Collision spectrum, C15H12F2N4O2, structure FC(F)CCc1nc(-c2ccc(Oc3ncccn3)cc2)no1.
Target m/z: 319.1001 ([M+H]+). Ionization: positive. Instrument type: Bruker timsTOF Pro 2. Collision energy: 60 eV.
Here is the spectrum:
198.067:9 171.056:95[C10H7N2O+] 170.072:100 155.061:80[C10H7N2+] 145.042:8 143.061:21[C9H7N2+] 142.053:14[C9H6N2+] 130.065:30 129.056:58 128.050:28 116.050:45 107.031:7 102.046:6 102.034:13 101.039:6 97.040:17[C4H5N2O+] 90.034:37 89.039:13 88.031:11 79.035:21[C3H5F2+]
Ion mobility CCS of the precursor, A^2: 183.7
